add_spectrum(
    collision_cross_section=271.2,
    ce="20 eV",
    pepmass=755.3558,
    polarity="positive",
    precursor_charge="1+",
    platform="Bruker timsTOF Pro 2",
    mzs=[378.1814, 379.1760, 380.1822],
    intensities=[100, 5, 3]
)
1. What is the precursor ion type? [2M+H]+
2. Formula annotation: C22H23N3O3
